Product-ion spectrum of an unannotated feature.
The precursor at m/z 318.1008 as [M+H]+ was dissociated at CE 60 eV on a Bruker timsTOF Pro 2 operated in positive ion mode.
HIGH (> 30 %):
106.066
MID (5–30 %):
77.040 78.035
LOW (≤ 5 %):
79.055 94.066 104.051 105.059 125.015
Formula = C16H16ClN3O2
Smiles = O=C(NCCc1ccncc1)NC1COc2cccc(Cl)c21
